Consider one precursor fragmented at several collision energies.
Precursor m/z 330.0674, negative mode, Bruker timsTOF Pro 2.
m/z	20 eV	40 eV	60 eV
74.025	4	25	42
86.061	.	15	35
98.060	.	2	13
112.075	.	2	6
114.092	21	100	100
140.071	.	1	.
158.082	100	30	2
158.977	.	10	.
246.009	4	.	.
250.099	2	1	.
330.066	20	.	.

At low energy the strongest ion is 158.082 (C7H12NO3-), but at high energy 114.092 (C6H12NO-) outgrows it.
Adduct	[M-H]-
Fragments	158.082 C7H12NO3-, 114.092 C6H12NO-, 98.060 C5H8NO-, 86.061 C4H8NO-, 74.025 C2H4NO2-
Formula	C15H19Cl2NO3
Smiles	C(=O)(O)CN(CCc1ccc(Cl)cc1Cl)C(=O)C(C)CC
